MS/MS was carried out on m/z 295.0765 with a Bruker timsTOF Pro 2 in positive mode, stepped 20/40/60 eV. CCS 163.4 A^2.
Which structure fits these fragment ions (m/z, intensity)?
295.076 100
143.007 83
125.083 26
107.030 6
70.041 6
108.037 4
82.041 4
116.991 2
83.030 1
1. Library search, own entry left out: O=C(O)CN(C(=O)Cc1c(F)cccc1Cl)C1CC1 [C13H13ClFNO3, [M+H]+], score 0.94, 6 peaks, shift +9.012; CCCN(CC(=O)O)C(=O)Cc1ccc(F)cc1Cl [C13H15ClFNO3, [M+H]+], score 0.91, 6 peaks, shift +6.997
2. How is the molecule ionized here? [M+H]+
3. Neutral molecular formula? C13H12ClFN4O
4. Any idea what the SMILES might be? C(=O)(Cc1c(F)cccc1Cl)N1CCn2cnnc2C1
5. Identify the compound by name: 2-(2-chloro-6-fluorophenyl)-1-{5H,6H,7H,8H-[1,2,4]triazolo[4,3-a]pyrazin-7-yl}ethan-1-one
